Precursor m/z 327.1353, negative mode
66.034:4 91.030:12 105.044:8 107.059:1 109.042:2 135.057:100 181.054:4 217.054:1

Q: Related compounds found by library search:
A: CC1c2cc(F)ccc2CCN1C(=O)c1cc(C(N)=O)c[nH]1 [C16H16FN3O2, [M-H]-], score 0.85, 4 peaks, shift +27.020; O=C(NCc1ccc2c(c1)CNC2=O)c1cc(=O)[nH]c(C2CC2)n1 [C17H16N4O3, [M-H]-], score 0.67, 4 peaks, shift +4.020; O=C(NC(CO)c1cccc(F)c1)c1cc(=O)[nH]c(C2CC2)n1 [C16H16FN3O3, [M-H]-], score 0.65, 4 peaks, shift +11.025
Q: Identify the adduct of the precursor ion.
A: [M-H]-
Q: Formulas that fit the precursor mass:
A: C18H20N2O4 (+0.8 ppm), C11H26ClN4O3P (-1.6 ppm), C15H21FN2O5 (-2.7 ppm), C9H19F3N8S (+6.2 ppm), C14H16N8O2 (+9.0 ppm); 51 CHNOPSFCl formulas within 10 ppm
Q: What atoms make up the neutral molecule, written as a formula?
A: C18H20N2O4
Q: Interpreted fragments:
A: 135.057 C7H7N2O-, 105.044 C6H5N2-, 91.030 C5H3N2-
Q: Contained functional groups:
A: carboxylic acid; amide; benzene ring; morpholine
Q: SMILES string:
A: O=C(O)C1CN(C(=O)c2cccn2CCc2ccccc2)CCO1
Q: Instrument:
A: Bruker timsTOF Pro 2
Q: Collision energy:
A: 40 eV
Q: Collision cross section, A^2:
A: 176.8
